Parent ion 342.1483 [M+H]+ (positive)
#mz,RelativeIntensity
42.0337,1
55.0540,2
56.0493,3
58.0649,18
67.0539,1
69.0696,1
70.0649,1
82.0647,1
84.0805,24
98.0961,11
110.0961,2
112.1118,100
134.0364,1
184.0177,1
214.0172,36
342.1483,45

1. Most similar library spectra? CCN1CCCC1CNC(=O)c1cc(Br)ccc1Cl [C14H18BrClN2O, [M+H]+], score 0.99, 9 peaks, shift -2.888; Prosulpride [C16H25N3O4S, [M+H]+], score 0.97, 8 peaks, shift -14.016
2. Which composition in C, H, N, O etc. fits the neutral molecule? C15H23N3O4S
3. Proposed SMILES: CCN1CCCC1CNC(=O)c1cc(S(N)(=O)=O)ccc1OC
4. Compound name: Levosulpiride
5. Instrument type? Orbitrap ID-X
6. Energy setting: merged NCE 20/45/60
